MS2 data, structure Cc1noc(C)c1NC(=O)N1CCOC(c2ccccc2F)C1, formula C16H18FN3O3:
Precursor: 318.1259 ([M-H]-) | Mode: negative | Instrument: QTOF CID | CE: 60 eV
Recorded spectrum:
75.0244: 33 "C6H3-", 95.0306: 100 "C6H4F-", 115.0544: 3 "C9H7-", 116.0497: 4 "C8H6N-", 123.0203: 10 "C5H3N2O2-"
CCS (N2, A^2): 177.6
